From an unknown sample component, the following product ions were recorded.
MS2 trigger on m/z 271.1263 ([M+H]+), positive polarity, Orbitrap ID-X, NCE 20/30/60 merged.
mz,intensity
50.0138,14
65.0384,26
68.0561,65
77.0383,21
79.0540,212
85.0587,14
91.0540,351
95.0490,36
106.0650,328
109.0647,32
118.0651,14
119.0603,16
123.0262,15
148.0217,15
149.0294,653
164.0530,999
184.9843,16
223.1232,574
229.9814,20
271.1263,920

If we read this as [M+H]+, the neutral should be 271.1263 - 1.0073 = 270.1190 Da.
Formula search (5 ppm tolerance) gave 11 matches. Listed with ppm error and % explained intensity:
C16H18N2S -0.2 ppm, 94%
C8H14N8O3 +0.5 ppm, 79%
C6H16F2N8S +1.3 ppm, 94%
Candidate C16H18N2S preferred (-0.2 ppm, RDBE 9); candidates such as C6H16F2N8S achieve the same coverage only with more heteroatom kinds.
Fragment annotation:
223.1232 C15H15N2+, loss of methanethiol (CH4S)
164.0530 C9H10NS+, loss of C7H9N
149.0294 C8H7NS+, loss of C8H12N
106.0650 C7H8N+, loss of C9H11NS
91.0540 C7H7+, loss of C9H12N2S
79.0540 C6H7+, loss of C10H12N2S
Fragment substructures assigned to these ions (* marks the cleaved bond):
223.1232 *C(=Nc1ccc(C)cc1)Nc1ccc(C)cc1
164.0530 *C(=Nc1ccc(C)cc1)SC
106.0650 *Nc1ccc(C)cc1
Match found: C16H18N2S / CSC(=Nc1ccc(C)cc1)Nc1ccc(C)cc1
